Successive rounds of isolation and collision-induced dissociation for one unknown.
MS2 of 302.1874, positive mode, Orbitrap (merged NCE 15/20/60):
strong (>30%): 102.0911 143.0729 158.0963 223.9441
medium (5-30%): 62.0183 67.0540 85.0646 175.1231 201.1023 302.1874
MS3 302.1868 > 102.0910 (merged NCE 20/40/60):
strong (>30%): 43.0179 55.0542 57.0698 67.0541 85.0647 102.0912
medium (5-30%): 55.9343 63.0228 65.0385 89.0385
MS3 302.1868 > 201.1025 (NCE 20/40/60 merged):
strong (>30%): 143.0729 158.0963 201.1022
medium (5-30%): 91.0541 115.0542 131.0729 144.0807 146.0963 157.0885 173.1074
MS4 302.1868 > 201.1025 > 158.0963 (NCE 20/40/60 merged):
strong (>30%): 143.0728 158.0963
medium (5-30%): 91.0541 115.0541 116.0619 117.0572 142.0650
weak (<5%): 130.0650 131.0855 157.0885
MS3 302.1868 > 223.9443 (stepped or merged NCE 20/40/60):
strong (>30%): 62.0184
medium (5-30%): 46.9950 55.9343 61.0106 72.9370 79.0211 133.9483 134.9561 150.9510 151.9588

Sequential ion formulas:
C17H24N3O2+ -(C12H12N2O)-> C5H12NO+
C17H24N3O2+ -(C5H11NO)-> C12H13N2O+ -(CHNO)-> C11H12N+
{"adduct": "[M+H]+", "formula": "C17H23N3O2", "smiles": "Cc1cccc2[nH]cc(CCNC(=O)NC3CCOCC3)c12"}
